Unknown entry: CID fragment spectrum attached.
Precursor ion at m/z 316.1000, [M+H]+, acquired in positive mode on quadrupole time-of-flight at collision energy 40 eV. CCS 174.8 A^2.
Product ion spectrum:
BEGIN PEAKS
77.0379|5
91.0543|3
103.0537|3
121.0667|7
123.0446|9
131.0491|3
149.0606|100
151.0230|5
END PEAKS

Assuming [M+H]+, subtracting the adduct gives 316.1000 - 1.0073 = 315.0927 Da for the neutral.
Formula: C17H17NO3S, -0.6 ppm, RDBE 10 (one of 48 candidates at 10 ppm).
Here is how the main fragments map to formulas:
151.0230 C8H7OS+, loss of C9H11NO2
149.0606 C9H9O2+, loss of C8H9NOS
123.0446 C7H7O2+, loss of C10H11NOS
77.0379 C6H5+, loss of C11H13NO3S; phenyl
Matched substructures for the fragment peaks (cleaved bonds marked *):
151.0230 *C(=O)c1ccccc1SC
149.0606 *Cc1ccc2c(c1)OCCO2
77.0379 *c1ccccc1*
Compound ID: N-[(2,3-dihydro-1,4-benzodioxin-6-yl)methyl]-2-(methylsulfanyl)benzamide; molecular formula C17H17NO3S; SMILES CSc1ccccc1C(=O)NCc1ccc2c(c1)OCCO2
